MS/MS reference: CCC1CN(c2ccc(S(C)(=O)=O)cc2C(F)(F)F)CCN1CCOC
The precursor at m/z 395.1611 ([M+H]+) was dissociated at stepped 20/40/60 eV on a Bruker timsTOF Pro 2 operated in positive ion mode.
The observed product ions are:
|| m/e || Int. % || Ion ||
|| 70.0654 || 7 || C4H8N+ ||
|| 102.0916 || 15 || C5H12NO+ ||
|| 130.1229 || 3 || C7H16NO+ ||
|| 167.0544 || 5 ||  ||
|| 246.0402 || 6 ||  ||
|| 250.0147 || 4 || C9H7F3NO2S+ ||
|| 266.0463 || 2 || C10H11F3NO2S+ ||
|| 278.0463 || 5 || C11H11F3NO2S+ ||
|| 319.0728 || 4 || C13H14F3N2O2S+ ||
|| 334.0958 || 8 || C14H17F3N2O2S+ ||
|| 363.1343 || 5 || C16H22F3N2O2S+ ||
|| 395.1621 || 100 || C17H26F3N2O3S+ ||
CCS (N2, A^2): 193.3
